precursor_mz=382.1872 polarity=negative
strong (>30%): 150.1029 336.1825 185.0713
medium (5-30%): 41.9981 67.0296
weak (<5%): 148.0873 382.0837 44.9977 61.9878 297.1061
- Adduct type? [M+HCOO]-
- Enter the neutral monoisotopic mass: 337.1903
- Which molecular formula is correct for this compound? C19H23N5O
- Fragment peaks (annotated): 336.1825 C19H22N5O-; 185.0713 C11H9N2O-; 150.1029 C8H12N3-; 67.0296 C3H3N2-; 41.9981 CNO-
- Peaks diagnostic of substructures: 41.9981 = cyanate
- Groups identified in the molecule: urea; benzene ring; indole; piperidine; imidazole
- Deduced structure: O=C(NCCc1c[nH]c2ccccc12)N1CCCCC1c1ncc[nH]1
- Instrument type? Orbitrap ID-X
- Collision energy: merged NCE 15/20/60
